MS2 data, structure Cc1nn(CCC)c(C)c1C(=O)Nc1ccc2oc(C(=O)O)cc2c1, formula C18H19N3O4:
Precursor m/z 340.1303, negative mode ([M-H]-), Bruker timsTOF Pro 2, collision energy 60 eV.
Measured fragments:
Peak	质荷比	相对强度 (%)	归属
1	131.0374	100.0	C8H5NO-
2	132.0453	48.8	C8H6NO-
3	158.0245	25.6	C9H4NO2-
4	104.0262	8.9
5	95.0613	7.5	C5H7N2-
6	224.0829	3.2	C13H10N3O-
7	104.0511	3.1	C7H6N-
8	252.0777	2.9	C14H10N3O2-
9	137.1075	2.3	C8H13N2-
10	115.0188	2.2	C8H3O-
